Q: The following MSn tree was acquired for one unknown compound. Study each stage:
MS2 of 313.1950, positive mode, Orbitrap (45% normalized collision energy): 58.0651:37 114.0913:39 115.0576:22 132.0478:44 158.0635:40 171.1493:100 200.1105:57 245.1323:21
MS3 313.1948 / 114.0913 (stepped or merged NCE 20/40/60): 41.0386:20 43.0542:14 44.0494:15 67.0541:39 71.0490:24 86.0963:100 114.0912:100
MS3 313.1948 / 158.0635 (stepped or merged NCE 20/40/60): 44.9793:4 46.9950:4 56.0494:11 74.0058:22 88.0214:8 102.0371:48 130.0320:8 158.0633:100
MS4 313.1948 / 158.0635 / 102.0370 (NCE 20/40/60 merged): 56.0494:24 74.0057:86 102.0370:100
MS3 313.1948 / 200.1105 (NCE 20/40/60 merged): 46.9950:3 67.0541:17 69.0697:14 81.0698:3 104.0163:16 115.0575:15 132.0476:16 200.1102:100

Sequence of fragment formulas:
C16H29N2O2S+, minus C10H17NOS gives C6H12NO+
C16H29N2O2S+, minus C9H17NO gives C7H12NOS+, minus C3H4O gives C4H8NS+
C16H29N2O2S+, minus C6H11NO gives C10H18NOS+
{"adduct": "[M+H]+", "formula": "C16H28N2O2S", "smiles": "O=C(CSC1CCCC1)N1CCCN(C2CCOC2)CC1"}
